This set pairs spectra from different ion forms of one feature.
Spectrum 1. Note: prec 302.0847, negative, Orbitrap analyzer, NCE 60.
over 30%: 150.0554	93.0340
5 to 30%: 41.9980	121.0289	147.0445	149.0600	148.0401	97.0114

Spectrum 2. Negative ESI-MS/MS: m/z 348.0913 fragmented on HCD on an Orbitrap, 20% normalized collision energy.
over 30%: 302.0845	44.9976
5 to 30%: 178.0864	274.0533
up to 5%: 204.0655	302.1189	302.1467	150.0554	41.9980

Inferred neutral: 303.0920 from 302.0847 as [M-H]-, 303.0931 from 348.0913 as [M+HCOO]-
Formula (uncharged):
C16H17NO3S
Product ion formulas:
from the [M+HCOO]- precursor, 302.0845 C16H16NO3S-, 274.0533 C14H12NO3S-
2D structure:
O=C(Cc1cccs1)NCC1(O)CCOc2ccccc21
